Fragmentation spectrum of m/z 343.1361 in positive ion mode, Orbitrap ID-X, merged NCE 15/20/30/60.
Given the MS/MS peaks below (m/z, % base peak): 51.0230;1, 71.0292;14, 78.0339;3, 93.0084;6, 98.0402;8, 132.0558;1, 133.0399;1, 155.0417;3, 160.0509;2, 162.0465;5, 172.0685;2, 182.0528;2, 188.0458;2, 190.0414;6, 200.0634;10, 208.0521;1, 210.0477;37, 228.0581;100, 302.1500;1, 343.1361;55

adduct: [M+H]+
formula: C18H16F2N4O
smiles: Cc1cc(C(F)F)n2ncc(C(=O)N3CCc4ccccc4C3)c2n1
